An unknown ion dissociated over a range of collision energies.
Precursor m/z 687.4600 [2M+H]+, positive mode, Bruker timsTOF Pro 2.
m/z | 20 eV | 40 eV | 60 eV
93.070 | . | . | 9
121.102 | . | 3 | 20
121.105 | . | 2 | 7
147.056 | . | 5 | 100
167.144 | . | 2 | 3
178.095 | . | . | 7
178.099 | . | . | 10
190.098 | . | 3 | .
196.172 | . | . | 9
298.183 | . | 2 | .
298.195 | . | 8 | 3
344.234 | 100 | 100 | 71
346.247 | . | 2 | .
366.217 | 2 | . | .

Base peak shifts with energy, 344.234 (C20H30N3O2+) first, then 147.056 (C8H7N2O+) at the top of the ramp.
1. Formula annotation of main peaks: 344.234 C20H30N3O2+, 147.056 C8H7N2O+, 121.102 C9H13+
2. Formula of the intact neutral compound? C20H29N3O2
3. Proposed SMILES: CCOC1CC(N(C)C(=O)c2cnc(C3CC3)nc2)C12CCCCC2
